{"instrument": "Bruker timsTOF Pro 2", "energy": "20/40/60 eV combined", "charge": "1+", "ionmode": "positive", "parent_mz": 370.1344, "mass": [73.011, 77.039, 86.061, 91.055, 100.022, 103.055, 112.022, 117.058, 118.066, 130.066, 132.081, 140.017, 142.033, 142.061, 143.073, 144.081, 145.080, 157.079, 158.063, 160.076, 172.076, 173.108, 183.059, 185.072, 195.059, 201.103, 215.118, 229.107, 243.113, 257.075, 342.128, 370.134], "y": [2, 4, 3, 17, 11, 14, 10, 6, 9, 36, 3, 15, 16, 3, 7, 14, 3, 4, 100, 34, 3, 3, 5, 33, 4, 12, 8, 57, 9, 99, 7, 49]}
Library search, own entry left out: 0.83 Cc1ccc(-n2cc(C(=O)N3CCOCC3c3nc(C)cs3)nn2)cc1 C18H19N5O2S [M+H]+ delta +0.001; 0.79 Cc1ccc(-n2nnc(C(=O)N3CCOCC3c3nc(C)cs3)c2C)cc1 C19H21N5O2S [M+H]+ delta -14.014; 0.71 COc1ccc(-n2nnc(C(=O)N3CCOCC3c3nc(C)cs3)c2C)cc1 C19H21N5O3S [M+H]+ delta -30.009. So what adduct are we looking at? [M+H]+. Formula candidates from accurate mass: C15H20FN5O3S (+0.1 ppm), C16H24N3O3PS (-1.3 ppm), C18H19N5O2S (+3.2 ppm), C16H21FN3O4P (+4.7 ppm); 94 CHNOPSFCl formulas within 10 ppm. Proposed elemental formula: C18H19N5O2S. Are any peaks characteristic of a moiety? 77.039 = phenyl. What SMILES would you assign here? Cc1cccc(-n2cc(C(=O)N3CCOCC3c3nc(C)cs3)nn2)c1.
